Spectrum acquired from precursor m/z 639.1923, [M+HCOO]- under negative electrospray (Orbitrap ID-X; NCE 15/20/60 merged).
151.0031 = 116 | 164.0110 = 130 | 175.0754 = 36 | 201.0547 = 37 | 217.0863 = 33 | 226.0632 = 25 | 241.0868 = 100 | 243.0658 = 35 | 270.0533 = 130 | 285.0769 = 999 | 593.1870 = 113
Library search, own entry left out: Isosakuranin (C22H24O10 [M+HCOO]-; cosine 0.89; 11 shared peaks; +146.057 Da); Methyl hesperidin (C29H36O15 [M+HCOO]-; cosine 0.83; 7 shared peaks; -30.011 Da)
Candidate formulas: C33H36ClFN2OS2 (-0.1 ppm), C28H34O14 (-1.3 ppm), C17H36ClFN10O6S2 (+1.3 ppm), C30H37ClF2N2O2S2 (-2.0 ppm), C38H33ClF2S (-3.1 ppm); 390 CHNOPSFCl formulas within 5 ppm
Empirical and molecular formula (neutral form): C28H34O14
Fragment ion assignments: 593.1870 C28H33O14-; 285.0769 C16H13O5-; 270.0533 C15H10O5-; 243.0658 C14H11O4-; 241.0868 C15H13O3-; 217.0863 C13H13O3-; 164.0110 C8H4O4-; 151.0031 C7H3O4-
Which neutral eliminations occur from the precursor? CH2O2 (formic acid from the adduct) to 593.1870
Ring/double-bond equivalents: 12
Compound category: Phenylpropanoids and polyketides > Flavonoids
Biosynthetic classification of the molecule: Shikimates and Phenylpropanoids / Flavonoids / Flavanones
Which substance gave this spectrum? Poncirin
Which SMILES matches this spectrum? COc1ccc(C2CC(=O)c3c(O)cc(OC4OC(CO)C(O)C(O)C4OC4OC(C)C(O)C(O)C4O)cc3O2)cc1
Most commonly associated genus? Citrus
